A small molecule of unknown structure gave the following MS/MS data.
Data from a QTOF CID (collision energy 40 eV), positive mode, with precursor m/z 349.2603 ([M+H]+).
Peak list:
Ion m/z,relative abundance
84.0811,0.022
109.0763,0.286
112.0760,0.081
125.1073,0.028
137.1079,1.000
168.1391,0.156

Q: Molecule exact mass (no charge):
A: 348.2525
Q: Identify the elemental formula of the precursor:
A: C19H33N4O2+
Q: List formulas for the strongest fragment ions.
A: 168.1391 C10H18NO+, 137.1079 C8H13N2+, 109.0763 C6H9N2+
Q: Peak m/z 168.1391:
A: C10H18NO+
Q: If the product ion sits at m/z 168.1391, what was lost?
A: C9H15N3O
Q: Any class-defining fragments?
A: 84.0811 = tetrahydropyridinium (piperidine type)
Q: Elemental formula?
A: C19H32N4O2
Q: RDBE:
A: 6
Q: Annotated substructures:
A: amide, lactam, pyrazole
Q: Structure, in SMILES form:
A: CCn1nc(C)c(CNC(=O)C(CC(C)C)N2CCCCC2=O)c1C
